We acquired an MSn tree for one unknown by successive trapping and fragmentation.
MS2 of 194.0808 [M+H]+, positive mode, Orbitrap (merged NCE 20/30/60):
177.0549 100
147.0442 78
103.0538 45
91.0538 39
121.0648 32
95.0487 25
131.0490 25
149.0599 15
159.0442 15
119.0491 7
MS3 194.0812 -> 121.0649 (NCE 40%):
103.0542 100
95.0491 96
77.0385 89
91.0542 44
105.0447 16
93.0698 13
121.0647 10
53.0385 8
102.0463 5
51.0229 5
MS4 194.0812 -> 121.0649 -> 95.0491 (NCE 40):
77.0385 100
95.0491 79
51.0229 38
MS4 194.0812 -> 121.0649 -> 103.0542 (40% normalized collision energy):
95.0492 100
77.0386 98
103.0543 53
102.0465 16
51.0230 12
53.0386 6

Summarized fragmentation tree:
C10H12NO3+ -(C2H3NO2)-> C8H9O+ -(C2H2)-> C6H7O+
C10H12NO3+ -(C2H3NO2)-> C8H9O+ -(H2O)-> C8H7+
Formula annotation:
C10H11NO3
Molecule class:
Carboxylic acids and derivatives
Proposed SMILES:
NC1(C(=O)O)CCOc2ccccc21
